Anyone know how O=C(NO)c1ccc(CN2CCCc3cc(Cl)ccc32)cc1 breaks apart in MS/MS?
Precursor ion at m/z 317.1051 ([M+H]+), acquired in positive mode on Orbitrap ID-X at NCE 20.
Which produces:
150.0550 (31, C8H8NO2+), 166.0420 (11, C9H9ClN+), 167.0498 (100), 317.1049 (3, C17H18ClN2O2+)
